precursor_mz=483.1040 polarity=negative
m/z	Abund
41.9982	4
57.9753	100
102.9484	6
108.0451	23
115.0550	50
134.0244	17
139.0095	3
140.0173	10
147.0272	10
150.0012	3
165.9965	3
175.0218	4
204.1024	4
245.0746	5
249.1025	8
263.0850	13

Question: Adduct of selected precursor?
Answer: [M-H]-
Question: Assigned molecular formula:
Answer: C24H24N2O5S2
Question: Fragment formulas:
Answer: 263.0850 C13H15N2O2S-; 245.0746 C13H13N2OS-; 147.0272 C9H7S-; 140.0173 C6H6NOS-; 134.0244 C7H4NO2-; 115.0550 C9H7-; 108.0451 C6H6NO-; 57.9753 CNS-
Question: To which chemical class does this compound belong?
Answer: Benzene and substituted derivatives / Benzoic acids and derivatives
Question: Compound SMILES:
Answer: C(=C1SC(=S)N(CCCCCC(=O)Nc2ccc(C(=O)O)c(O)c2)C1=O)c1ccc(C)cc1
Question: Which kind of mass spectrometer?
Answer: Orbitrap ID-X
Question: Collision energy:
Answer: NCE 60%
